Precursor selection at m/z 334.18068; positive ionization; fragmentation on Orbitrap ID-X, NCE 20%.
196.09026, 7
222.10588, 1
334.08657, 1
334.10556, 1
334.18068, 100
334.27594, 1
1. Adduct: [M+H]+
2. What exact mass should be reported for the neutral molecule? 333.1736
3. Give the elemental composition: C15H23N7S
4. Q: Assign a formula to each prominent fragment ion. 196.09026 C9H14N3S+
5. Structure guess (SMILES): CCc1cc(N2CCN(CCn3nccn3)CC2)nc(SC)n1
